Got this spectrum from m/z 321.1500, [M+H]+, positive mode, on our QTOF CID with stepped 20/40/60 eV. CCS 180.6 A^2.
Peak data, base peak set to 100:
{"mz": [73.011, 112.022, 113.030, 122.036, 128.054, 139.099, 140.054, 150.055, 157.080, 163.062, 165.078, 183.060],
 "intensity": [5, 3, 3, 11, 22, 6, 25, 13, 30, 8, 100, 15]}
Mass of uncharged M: 320.1419
Determine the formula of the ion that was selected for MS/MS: C14H21N6OS+
Peak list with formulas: 183.060 C8H11N2OS+; 165.078 C7H9N4O+; 163.062 C7H7N4O+; 157.080 C7H13N2S+; 150.055 C6H6N4O+; 140.054 C7H10NS+; 128.054 C6H10NS+; 122.036 C5H4N3O+
m/z 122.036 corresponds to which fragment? C5H4N3O+
Formula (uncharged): C14H20N6OS
Candidate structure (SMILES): Cc1cnc(C(C)CNC(=O)Nc2cnc(N(C)C)nc2)s1
